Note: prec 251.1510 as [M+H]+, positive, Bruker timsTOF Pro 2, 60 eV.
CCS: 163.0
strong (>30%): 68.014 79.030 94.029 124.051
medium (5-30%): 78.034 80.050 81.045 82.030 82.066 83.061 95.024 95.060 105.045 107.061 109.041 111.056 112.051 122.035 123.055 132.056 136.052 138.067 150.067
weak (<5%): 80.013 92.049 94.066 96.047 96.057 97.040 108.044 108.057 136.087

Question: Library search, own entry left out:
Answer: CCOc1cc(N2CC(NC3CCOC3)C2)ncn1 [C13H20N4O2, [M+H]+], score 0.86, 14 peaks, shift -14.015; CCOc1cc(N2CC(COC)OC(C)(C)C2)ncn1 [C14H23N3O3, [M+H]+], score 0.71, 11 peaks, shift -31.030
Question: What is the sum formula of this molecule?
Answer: C12H18N4O2
Question: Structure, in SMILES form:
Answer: n1cnc(N2CC(NC3COC3)C2)cc1OCC
